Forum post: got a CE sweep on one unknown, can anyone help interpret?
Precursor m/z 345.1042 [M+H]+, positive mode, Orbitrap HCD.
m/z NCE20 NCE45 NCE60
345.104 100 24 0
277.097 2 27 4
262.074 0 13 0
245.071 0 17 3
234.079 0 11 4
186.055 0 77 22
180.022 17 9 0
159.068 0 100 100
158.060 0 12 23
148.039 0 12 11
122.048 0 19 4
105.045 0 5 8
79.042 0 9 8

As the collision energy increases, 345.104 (C18H15F2N2O3+) gives way to 159.068 (C10H9NO+) as the dominant ion.
Deduce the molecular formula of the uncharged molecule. C18H14F2N2O3
Enter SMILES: COc1ccc2nccc(C(=O)Nc3cccc(OC(F)F)c3)c2c1
Known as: N-[3-(difluoromethoxy)phenyl]-6-methoxyquinoline-4-carboxamide
